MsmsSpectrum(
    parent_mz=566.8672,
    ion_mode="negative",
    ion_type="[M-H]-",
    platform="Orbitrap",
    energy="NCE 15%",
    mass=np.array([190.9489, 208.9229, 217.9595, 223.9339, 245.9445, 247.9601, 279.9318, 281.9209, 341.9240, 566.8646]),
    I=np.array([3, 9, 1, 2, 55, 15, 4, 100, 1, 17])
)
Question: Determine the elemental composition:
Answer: C16H16Cl4N2O4S4
Question: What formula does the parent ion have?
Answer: C16H15Cl4N2O4S4-
Question: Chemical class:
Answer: Benzenesulfonamides
Question: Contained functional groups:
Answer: sulfonamide, benzene ring, aryl chloride
Question: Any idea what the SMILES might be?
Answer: O=S(=O)(NCCSSCCNS(=O)(=O)c1cc(Cl)ccc1Cl)c1cc(Cl)ccc1Cl
Question: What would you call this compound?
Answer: KC7f2
